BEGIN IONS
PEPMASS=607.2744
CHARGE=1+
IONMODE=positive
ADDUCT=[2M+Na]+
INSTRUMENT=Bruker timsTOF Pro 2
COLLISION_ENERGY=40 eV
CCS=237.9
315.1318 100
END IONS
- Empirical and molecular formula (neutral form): C15H20N2O4
